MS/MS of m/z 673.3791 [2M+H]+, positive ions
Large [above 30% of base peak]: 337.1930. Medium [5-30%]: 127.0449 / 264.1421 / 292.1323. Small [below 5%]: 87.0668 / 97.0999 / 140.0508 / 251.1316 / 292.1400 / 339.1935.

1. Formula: C18H25FN2O3
2. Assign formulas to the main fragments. 97.0999 C7H13+
3. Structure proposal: CC1CCCC(C(=O)Nc2ccc(OCC(=O)N(C)C)cc2F)C1
4. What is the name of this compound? N-{4-[(dimethylcarbamoyl)methoxy]-2-fluorophenyl}-3-methylcyclohexane-1-carboxamide
5. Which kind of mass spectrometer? Bruker timsTOF Pro 2
6. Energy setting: stepped 20/40/60 eV
7. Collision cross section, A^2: 267.0
